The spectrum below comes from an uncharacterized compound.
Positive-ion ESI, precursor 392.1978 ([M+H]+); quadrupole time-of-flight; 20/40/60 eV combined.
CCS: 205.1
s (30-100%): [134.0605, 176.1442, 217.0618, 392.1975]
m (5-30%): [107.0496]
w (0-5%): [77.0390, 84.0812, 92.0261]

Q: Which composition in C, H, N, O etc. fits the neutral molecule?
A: C23H25N3O3
Q: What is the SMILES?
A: COc1ccc(-n2cc(O)c(C(=O)N3CCC(c4ccccc4C)CC3)n2)cc1
